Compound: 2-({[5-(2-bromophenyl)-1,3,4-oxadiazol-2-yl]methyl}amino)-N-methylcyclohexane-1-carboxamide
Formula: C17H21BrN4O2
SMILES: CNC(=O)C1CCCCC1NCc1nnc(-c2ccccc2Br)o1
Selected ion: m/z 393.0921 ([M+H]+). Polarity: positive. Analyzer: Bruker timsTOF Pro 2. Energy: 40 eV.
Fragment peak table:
m/e	height (%)	label
138.092	100	C8H12NO+
169.134	84	C9H17N2O+
110.097	73	C7H12N+
81.070	41	C6H9+
109.065	18	C7H9O+
95.049	17	C6H7O+
151.124	11	C9H15N2+
126.092	11	C7H12NO+
CCS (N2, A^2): 189.0
